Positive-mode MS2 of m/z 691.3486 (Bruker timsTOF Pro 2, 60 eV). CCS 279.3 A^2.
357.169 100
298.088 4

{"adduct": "[2M+Na]+", "formula": "C20H22N4O", "fragments": "357.169 C20H22N4NaO+"}
